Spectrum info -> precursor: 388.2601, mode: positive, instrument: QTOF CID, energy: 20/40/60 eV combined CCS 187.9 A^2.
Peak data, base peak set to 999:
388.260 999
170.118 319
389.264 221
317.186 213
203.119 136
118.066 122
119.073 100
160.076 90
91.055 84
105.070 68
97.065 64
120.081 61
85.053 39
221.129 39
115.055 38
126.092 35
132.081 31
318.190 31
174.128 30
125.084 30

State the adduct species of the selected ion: [M+H]+
Precursor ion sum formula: C22H34N3O3+
Key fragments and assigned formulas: 317.186 C18H25N2O3+; 203.119 C12H15N2O+; 170.118 C9H16NO2+; 119.073 C8H9N+; 118.066 C8H8N+
Can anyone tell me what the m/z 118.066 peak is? C8H8N+
NEUTRAL_LOSSES: C4H9N (pyrrolidine) to 317.186
Any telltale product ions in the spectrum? 91.055 = benzyl/tropylium
What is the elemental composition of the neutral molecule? C22H33N3O3
In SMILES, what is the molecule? O=C(CN1CCOC2(CCOCC2)C1)NCc1ccc(CN2CCCC2)cc1
